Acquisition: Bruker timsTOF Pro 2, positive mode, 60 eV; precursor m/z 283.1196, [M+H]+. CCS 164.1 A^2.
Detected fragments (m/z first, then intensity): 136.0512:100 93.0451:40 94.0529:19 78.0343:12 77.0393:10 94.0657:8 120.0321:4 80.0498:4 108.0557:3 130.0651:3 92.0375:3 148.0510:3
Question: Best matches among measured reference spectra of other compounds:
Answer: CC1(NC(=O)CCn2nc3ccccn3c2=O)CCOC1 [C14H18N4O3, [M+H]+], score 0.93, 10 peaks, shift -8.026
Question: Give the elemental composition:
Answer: C15H14N4O2
Question: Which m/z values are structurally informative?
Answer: 77.0393 = phenyl
Question: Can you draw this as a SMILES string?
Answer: O=C(CCn1nc2ccccn2c1=O)Nc1ccccc1
